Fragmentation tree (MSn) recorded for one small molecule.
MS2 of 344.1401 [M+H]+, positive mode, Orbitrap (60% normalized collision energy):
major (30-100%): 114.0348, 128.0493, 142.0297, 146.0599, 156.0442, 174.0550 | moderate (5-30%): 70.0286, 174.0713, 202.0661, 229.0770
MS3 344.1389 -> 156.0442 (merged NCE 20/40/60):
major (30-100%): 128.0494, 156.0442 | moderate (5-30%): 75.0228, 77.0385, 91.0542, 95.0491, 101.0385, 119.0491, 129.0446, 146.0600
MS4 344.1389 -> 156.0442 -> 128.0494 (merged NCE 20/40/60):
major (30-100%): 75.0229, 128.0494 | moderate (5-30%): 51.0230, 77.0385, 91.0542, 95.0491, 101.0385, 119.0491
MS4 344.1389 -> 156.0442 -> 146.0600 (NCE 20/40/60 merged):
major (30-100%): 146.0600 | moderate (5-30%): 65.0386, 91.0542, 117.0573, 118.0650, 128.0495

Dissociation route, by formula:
C18H19FN3O3+ -(C8H13FN2O2)-> C10H6NO+ -(CO)-> C9H6N+
formula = C18H18FN3O3
name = 5-fluoro-N-[4-methyl-3-(morpholine-4-carbonyl)phenyl]pyridine-2-carboxamide
smiles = Cc1ccc(NC(=O)c2ccc(F)cn2)cc1C(=O)N1CCOCC1
